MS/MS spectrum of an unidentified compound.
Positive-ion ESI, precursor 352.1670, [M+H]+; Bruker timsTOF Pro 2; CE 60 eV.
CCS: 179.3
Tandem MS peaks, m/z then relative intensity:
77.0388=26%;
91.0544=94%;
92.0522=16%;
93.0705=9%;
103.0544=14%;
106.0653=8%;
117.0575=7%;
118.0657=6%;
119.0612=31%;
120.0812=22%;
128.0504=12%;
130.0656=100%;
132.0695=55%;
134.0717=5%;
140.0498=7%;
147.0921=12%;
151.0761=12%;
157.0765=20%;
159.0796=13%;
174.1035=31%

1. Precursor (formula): C20H22N3O3+
2. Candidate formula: C20H21N3O3
3. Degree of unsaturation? 12
4. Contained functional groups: amide; methoxy; benzene ring; pyrazole
5. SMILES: c1cc(OC)c(CC(=O)Nc2c(C)cnn2-c2ccccc2)c(OC)c1
